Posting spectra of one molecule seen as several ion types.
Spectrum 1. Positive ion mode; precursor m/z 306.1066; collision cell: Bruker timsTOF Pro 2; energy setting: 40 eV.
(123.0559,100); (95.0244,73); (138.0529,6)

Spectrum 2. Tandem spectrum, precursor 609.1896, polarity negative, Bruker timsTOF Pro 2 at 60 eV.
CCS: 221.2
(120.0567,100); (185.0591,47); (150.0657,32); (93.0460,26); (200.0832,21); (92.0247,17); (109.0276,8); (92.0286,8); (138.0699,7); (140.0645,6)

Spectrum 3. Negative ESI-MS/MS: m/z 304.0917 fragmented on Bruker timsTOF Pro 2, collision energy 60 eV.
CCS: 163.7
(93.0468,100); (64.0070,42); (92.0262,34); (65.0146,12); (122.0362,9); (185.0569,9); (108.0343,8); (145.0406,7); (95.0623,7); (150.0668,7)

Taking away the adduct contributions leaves 305.0993 from 306.1066 as [M+H]+; 305.0984 from 609.1896 as [2M-H]-; 305.0990 from 304.0917 as [M-H]-.
FORMULA: C12H14F3N3O3
FRAGMENTS: from the [M-H]- precursor, 150.0668 C7H8N3O-; 145.0406 C8H5N2O-; 122.0362 C5H4N3O-; 65.0146 C3HN2-; 64.0070 C3N2-
SMILES: CCn1cc(C(=O)N2CC(C(=O)O)C(C(F)(F)F)C2)cn1
